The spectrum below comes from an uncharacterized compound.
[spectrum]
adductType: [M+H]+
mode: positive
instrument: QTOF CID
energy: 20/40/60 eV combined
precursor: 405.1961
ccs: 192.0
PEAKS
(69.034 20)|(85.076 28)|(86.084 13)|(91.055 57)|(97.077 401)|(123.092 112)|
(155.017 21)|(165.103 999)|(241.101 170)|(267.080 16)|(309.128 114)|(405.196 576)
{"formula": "C20H28N4O3S", "name": "3-(3,5-dimethyl-1H-pyrazol-1-yl)-1-[4-(4-methylbenzenesulfonyl)piperazin-1-yl]butan-1-one", "smiles": "Cc1ccc(S(=O)(=O)N2CCN(C(=O)CC(C)n3nc(C)cc3C)CC2)cc1"}
